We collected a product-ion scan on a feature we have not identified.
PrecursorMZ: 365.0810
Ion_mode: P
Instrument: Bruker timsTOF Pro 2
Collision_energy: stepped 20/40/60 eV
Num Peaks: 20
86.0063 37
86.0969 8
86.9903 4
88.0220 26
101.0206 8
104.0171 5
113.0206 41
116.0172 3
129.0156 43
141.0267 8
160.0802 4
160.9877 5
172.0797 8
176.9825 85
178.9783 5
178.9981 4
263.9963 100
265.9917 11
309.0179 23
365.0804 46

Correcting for [M+H]+, the parent compound comes out at 365.0810 - 1.0073 = 364.0737 Da.
Taking C14H18F2N2O3S2 from the 146 candidates at 10 ppm (+2.8 ppm error, RDBE 6).
What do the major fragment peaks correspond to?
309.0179 C10H11F2N2O3S2+, loss of C4H8
263.9963 C9H8F2NO2S2+, loss of C5H11NO
160.9877 C6H3F2OS+, loss of C8H16N2O2S
104.0171 C3H6NOS+, loss of C11H13F2NO2S
88.0220 C3H6NS+, loss of C11H13F2NO3S
86.0969 C5H12N+, loss of C9H7F2NO3S2
86.0063 C3H4NS+, loss of C11H15F2NO3S
It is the C14H18F2N2O3S2 compound drawn as CCC(C)NC(=O)C1CSCN1S(=O)(=O)c1ccc(F)cc1F.
